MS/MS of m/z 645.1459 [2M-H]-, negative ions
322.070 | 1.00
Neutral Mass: 323.0762
Formula: C14H17N3O2S2
Precursor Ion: C28H33N6O4S4-
Instrument: Bruker timsTOF Pro 2
Collision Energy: 20 eV
Ccs: 243.8
